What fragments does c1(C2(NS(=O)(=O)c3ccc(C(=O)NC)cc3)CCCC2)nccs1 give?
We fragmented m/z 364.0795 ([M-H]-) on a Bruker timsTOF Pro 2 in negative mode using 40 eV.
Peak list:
strong (>30%): 83.991 [C3H2NS-] 215.119
medium (5-30%): 139.993 158.097
weak (<5%): 81.976 [C3NS-] 222.060 [C11H12NO2S-]
CCS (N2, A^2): 186.5
